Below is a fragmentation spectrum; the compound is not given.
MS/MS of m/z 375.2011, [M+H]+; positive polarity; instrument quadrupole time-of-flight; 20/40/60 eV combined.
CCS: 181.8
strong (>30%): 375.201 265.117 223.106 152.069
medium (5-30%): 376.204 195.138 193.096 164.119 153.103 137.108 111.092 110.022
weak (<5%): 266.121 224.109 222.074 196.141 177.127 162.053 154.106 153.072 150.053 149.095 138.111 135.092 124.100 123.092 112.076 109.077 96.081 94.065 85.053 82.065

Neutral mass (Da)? 374.1930
Elemental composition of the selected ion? C17H26F3N4O2+
Top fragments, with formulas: 265.117 C11H16F3N2O2+, 223.106 C9H14F3N2O+, 152.069 C6H9F3N+
Fragment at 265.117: C11H16F3N2O2+
What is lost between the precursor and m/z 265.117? C6H10N2
What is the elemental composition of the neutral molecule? C17H25F3N4O2
Equivalents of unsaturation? 6
Anyone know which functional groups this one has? lactam, tertiary amine, morpholine, pyrazole, trifluoromethyl
Output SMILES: Cc1nn(C)c(C)c1C1COCCN1C1CCCN(CC(F)(F)F)C1=O
Title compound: 1-(2,2,2-trifluoroethyl)-3-[3-(1,3,5-trimethyl-1H-pyrazol-4-yl)morpholin-4-yl]piperidin-2-one
